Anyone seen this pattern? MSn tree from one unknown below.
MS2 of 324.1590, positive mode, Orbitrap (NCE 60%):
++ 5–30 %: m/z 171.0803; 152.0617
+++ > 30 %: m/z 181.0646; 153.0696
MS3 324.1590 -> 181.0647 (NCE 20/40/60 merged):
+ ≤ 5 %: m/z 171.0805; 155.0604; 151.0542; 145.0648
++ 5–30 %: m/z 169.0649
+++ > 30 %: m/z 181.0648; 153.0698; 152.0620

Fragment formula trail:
C20H22NO3+ -(C7H13NO2)-> C13H9O+
What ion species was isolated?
[M+H]+
Predicted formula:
C20H21NO3
In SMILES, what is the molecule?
CCOC(=O)C1CCCN1C(=O)c1ccc(-c2ccccc2)cc1
Annotated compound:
ethyl 1-([1,1'-biphenyl]-4-ylcarbonyl)-2-pyrrolidinecarboxylate
